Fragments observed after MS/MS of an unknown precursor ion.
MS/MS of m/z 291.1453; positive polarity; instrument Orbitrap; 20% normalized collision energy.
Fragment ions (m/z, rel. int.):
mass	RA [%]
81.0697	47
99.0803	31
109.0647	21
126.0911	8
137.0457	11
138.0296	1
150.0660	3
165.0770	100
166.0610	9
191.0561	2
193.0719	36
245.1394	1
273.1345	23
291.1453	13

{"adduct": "[M+H]+", "fragments": "193.0719 C8H9N4O2+; 165.0770 C7H9N4O+; 81.0697 C6H9+", "formula": "C14H18N4O3", "rdbe": "8", "groups": "alcohol", "smiles": "CCOc1cnc(-c2noc(C3(O)CCCCC3)n2)cn1"}
